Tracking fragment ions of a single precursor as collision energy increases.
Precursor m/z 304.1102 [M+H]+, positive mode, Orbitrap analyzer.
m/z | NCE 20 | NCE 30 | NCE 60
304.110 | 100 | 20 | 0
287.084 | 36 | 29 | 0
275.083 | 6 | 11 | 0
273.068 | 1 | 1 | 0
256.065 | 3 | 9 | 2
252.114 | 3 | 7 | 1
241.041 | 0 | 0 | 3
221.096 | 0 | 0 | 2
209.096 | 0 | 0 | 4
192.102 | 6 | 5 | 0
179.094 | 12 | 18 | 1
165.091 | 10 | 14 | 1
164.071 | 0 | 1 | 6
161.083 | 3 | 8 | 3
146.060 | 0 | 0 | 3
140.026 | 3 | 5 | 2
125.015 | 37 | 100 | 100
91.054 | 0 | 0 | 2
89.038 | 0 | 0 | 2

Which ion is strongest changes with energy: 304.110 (C17H19ClNO2+) at the low end, 125.015 (C7H6Cl+) at the high end.
Fragments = 287.084 C17H16ClO2+, 275.083 C16H16ClO2+, 179.094 C10H13NO2+, 165.091 C10H13O2+, 125.015 C7H6Cl+
Formula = C17H18ClNO2
Smiles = COc1cc2c(cc1OC)C(c1ccc(Cl)cc1)NCC2
Name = 1-(4-chlorophenyl)-6,7-dimethoxy-1,2,3,4-tetrahydroisoquinoline
